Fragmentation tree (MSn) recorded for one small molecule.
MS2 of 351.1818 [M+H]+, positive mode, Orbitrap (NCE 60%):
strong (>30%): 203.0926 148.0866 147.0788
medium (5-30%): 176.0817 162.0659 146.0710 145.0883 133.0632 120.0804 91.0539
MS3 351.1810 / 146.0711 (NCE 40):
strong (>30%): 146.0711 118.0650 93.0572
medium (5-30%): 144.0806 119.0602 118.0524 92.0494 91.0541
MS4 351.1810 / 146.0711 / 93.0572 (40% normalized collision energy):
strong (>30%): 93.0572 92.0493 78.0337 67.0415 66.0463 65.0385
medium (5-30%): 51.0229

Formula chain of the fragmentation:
C20H23N4O2+, minus C12H15NO2 gives C8H8N3+, minus C2HN2 gives C6H7N+
Formula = C20H22N4O2
Smiles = n1[nH]c(C)c2c(C(=O)N3CCC(CO)(c4ccccc4)C3)cc(C)nc12
